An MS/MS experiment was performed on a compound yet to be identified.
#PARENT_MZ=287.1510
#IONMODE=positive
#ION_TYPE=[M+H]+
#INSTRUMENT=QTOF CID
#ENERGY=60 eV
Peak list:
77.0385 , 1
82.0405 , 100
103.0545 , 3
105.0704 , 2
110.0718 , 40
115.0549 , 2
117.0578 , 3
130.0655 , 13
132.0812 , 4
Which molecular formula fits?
C15H18N4O2
Substructure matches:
carboxylic acid; tertiary amine; benzene ring
Suggested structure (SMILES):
CCn1cc(CN2CCc3ccccc3C2C(=O)O)nn1
Compound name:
2-[(1-ethyl-1H-1,2,3-triazol-4-yl)methyl]-1,2,3,4-tetrahydroisoquinoline-1-carboxylic acid
